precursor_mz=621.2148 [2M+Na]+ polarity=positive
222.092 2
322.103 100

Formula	C13H21N3OS2
Smiles	Cc1nnc(SC2CCCN(CC(C)(C)C)C2=O)s1
Instrument	Bruker timsTOF Pro 2
Collision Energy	20/40/60 eV combined
Ccs	239.5
